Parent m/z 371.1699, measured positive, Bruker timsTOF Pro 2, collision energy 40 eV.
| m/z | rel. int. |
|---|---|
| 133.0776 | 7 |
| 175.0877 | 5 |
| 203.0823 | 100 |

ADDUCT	[M+H]+
CANDIDATE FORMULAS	C17H21F3N4O2 (+2.6 ppm), C19H30O3S2 (-2.7 ppm), C15H18N10O2 (+3.3 ppm), C18H27ClN2O4 (-8.9 ppm); 77 CHNOPSFCl formulas within 10 ppm
FORMULA	C17H21F3N4O2
FRAGMENTS	203.0823 C11H11N2O2+
GROUPS	amide; lactam; tertiary amine; aniline nitrogen; benzene ring; piperazine; trifluoromethyl
SMILES	CN1CCC(=O)Nc2cc(C(=O)N3CCN(CC(F)(F)F)CC3)ccc21
NAME	5-methyl-8-[4-(2,2,2-trifluoroethyl)piperazine-1-carbonyl]-2,3,4,5-tetrahydro-1H-1,5-benzodiazepin-2-one
